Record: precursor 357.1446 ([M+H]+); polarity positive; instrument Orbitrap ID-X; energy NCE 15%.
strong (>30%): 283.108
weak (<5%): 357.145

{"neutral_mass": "356.1372", "formula": "C19H20N2O5", "groups": "ester; lactam; ketone; benzene ring", "name": "ethyl 5'-acetyl-2'-amino-1,6'-dimethyl-2-oxo-1,2-dihydrospiro[indole-3,4'-pyran]-3'-carboxylate", "smiles": "CCOC(=O)C1=C(N)OC(C)=C(C(C)=O)C12C(=O)N(C)c1ccccc12"}
